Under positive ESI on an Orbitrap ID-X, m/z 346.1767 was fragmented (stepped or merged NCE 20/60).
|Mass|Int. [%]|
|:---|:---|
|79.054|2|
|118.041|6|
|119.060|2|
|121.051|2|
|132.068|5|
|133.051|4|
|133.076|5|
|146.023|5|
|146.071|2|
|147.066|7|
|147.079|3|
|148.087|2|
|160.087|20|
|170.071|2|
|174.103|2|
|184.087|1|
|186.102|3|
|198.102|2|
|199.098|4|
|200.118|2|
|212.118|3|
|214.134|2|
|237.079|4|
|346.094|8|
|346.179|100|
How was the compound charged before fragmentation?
[M+H]+
Which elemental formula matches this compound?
C19H19N7
Annotated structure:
Cn1c(N2CC3CN(c4nccc(C#N)n4)CC3C2)nc2ccccc21
